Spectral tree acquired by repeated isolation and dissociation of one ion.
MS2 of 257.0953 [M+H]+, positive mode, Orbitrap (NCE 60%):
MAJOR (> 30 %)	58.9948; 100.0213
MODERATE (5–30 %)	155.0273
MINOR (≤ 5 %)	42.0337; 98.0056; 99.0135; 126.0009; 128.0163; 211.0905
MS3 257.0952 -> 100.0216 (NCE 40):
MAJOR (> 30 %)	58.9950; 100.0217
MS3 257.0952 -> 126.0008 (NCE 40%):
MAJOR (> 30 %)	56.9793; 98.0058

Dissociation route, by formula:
C11H17N2O3S+ -(C7H11NO3)-> C4H6NS+
C11H17N2O3S+ -(C6H13NO2)-> C5H4NOS+
MolecularFormula:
C11H16N2O3S
2D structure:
c1(C(=O)NC(CC(C)C)C(=O)O)cnc(C)s1
